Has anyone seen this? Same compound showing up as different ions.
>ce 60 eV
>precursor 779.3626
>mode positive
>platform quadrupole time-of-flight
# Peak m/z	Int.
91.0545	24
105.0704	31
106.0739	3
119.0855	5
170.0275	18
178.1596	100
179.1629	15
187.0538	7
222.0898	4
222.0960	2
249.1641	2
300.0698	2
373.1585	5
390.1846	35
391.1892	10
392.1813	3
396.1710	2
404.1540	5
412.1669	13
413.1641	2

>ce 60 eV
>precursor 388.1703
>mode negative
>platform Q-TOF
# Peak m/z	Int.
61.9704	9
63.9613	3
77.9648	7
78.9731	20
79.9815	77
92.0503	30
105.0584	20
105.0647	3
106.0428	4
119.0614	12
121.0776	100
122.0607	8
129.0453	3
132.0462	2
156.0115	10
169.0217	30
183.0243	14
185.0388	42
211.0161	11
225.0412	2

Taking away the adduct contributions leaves 389.1777 from 779.3626 as [2M+H]+; 389.1776 from 388.1703 as [M-H]-.
Q: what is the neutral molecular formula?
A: C20H27N3O3S
Q: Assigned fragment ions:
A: from the [M-H]- precursor, 185.0388 C7H9N2O2S-, 169.0217 C7H7NO2S-, 121.0776 C7H9N2-, 92.0503 C6H6N-, 79.9815 H2NO2S-
Q: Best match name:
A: 1-(2-benzyl-3-methylbutyl)-3-[(3-sulfamoylphenyl)methyl]urea
Q: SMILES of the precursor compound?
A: CC(C)C(CNC(=O)NCc1cccc(S(N)(=O)=O)c1)Cc1ccccc1
